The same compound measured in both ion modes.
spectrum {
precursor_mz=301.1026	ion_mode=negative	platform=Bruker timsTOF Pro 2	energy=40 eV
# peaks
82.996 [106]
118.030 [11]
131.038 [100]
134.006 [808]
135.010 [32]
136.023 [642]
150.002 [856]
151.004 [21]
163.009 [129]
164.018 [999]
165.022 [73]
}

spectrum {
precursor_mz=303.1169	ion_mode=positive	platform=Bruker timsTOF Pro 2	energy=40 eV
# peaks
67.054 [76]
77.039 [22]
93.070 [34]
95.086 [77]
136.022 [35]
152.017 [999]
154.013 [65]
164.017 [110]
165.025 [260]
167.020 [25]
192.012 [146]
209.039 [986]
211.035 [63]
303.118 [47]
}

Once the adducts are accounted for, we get 302.1099 from 301.1026 as [M-H]-; 302.1096 from 303.1169 as [M+H]+.
Formula	C16H18N2O2S
Fragments	from the [M-H]- precursor, 164.018 C8H6NOS-; 163.009 C8H5NOS-; 150.002 C7H4NOS-; 136.023 C7H6NS-; 134.006 C7H4NS-
Smiles	O=C(Cn1ccc(=O)c2sccc21)NC(C1CC1)C1CC1
Name	N-(dicyclopropylmethyl)-2-{7-oxo-4H,7H-thieno[3,2-b]pyridin-4-yl}acetamide
